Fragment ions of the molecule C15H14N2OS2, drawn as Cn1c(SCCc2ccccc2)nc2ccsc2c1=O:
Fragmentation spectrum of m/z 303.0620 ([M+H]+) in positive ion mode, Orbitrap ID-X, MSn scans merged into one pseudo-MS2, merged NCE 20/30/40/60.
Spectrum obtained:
51.0229 21
53.0385 2
77.0384 16
79.0540 14
95.0490 15
95.9901 3
103.0540 15
105.0696 100
167.9571 4
198.9991 5
303.0619 19
